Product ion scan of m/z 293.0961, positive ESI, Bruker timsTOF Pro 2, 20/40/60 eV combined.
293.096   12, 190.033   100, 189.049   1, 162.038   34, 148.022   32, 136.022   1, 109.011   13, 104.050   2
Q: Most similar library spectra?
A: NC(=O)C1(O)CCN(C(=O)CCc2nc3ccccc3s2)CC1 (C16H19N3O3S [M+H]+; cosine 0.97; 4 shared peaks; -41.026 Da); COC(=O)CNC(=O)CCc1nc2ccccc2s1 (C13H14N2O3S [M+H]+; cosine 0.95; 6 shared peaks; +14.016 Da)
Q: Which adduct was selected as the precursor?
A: [M+H]+
Q: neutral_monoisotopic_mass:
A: 292.0882
Q: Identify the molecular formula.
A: C14H16N2O3S
Q: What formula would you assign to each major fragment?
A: 190.033 C10H8NOS+, 162.038 C9H8NS+, 148.022 C8H6NS+
Q: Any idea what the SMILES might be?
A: O=C(O)CCCNC(=O)CCc1nc2ccccc2s1
